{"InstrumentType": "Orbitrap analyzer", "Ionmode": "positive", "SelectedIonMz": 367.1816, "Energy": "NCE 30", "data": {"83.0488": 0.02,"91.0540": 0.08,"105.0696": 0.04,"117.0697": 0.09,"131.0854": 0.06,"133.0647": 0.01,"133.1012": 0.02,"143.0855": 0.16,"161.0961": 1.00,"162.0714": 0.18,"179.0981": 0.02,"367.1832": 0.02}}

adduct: [M+H]+
formula: C22H23FN2O2
precursor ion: C22H24FN2O2+
smiles: O=C(NCCc1c[nH]c2ccc(F)cc12)C1(c2ccccc2)CCOCC1
